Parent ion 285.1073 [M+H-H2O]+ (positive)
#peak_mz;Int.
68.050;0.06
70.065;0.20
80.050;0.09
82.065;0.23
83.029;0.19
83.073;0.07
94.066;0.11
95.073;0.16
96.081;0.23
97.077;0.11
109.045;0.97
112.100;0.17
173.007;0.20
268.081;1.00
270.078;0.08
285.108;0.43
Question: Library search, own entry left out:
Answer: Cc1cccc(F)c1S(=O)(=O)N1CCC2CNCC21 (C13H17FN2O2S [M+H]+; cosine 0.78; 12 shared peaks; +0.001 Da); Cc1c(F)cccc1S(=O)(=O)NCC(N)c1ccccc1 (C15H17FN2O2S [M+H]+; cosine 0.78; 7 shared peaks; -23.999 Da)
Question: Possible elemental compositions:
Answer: C13H16F6O (+0.2 ppm), C13H19FN2O3S (+1.8 ppm), C10H24Cl2N4S (+2.4 ppm), C15H20ClFO3 (+6.9 ppm), C10H23FN2O3S2 (-9.3 ppm); 48 CHNOPSFCl formulas within 10 ppm
Question: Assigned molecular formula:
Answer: C13H19FN2O3S
Question: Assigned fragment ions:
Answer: 268.081 C13H15FNO2S+, 173.007 C7H6FO2S+, 109.045 C7H6F+, 96.081 C6H10N+, 82.065 C5H8N+
Question: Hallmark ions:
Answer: 109.045 = fluorobenzyl
Question: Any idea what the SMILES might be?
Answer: Cc1cc(F)ccc1S(=O)(=O)N1CCC(O)(CN)CC1
Question: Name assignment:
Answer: 4-(aminomethyl)-1-(4-fluoro-2-methylbenzenesulfonyl)piperidin-4-ol
Question: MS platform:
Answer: Bruker timsTOF Pro 2
Question: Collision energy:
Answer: stepped 20/40/60 eV
Question: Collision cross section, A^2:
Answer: 161.2
